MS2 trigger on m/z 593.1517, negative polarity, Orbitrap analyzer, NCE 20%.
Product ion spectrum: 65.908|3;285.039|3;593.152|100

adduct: [M-H]-
neutral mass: 594.1585
formula: C27H30O15
class: Phenylpropanoids and polyketides > Flavonoids > Flavonoid glycosides
np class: Shikimates and Phenylpropanoids / Flavonoids / Flavones
groups: phenol, alcohol, glycoside, benzene ring
smiles: c1(O)ccc(-c2cc(=O)c3c(O)cc(OC4OC(CO)C(O)C(O)C4OC4OC(C)C(O)C(O)C4O)cc3o2)cc1O
name: Lonicerin
reported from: Cynara cardunculus, Mentha x piperita, Lonicera japonica and others
